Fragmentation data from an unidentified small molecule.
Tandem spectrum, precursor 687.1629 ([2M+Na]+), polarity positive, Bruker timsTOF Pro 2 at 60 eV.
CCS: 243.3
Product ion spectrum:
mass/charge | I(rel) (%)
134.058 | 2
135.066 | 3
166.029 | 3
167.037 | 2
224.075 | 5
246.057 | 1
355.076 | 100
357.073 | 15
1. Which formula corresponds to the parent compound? C13H20N2O4S2
2. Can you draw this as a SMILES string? CN(C)S(=O)(=O)c1ccc(CSC2CCCCNC2=O)o1
